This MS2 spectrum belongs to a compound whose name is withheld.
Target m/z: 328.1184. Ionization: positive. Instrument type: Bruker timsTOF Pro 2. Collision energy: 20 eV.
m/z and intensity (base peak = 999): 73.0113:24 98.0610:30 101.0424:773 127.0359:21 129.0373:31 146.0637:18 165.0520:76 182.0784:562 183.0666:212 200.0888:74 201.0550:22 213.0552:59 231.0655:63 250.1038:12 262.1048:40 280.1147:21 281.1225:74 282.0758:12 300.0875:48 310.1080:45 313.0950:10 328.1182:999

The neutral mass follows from [M+H]+ as 328.1184 - 1.0073 = 327.1111 Da.
10 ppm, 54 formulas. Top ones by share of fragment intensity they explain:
C11H17N7O3S -0.7 ppm, 100%
C16H19F2NO2S +2.0 ppm, 100%
C9H22N5O4PS -5.8 ppm, 97%
C9H16F3N7OS +6.8 ppm, 97%
C11H22FN3O3S2 +7.5 ppm, 96%
The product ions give C16H19F2NO2S and C11H17N7O3S the same support; formula: C16H19F2NO2S (+2.0 ppm, RDBE 7).
Fragment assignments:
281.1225 C15H17F2NO2+, loss of CH3S
200.0888 C10H12F2NO+, loss of C6H8OS
182.0784 C10H10F2N+, loss of C6H10O2S
165.0520 C10H7F2+, loss of C6H13NO2S
101.0424 C5H9S+, loss of C11H11F2NO2
The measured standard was rac-N-[(2R,3S)-2-(3,4-difluorophenyl)oxolan-3-yl]-1-(methylsulfanyl)cyclobutane-1-carboxamide (C16H19F2NO2S), SMILES CSC1(C(=O)NC2CCOC2c2ccc(F)c(F)c2)CCC1.
